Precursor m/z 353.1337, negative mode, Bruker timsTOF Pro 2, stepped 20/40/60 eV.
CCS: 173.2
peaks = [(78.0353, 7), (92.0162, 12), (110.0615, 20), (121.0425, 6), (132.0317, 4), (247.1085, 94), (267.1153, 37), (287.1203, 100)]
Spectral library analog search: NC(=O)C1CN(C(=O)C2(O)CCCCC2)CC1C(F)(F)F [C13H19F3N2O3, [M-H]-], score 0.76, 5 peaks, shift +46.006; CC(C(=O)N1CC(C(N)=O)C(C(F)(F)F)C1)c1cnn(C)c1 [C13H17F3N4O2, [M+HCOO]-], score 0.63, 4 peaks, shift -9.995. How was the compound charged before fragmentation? [M+HCOO]-. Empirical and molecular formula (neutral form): C13H19F3N2O3. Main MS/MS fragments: 287.1203 C13H17F2N2O3-; 267.1153 C13H16FN2O3-; 247.1085 C13H15N2O3-; 110.0615 C6H8NO-; 78.0353 C5H4N-. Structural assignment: COCCC1(C(=O)N2CC(C(N)=O)C(C(F)(F)F)C2)CC1.
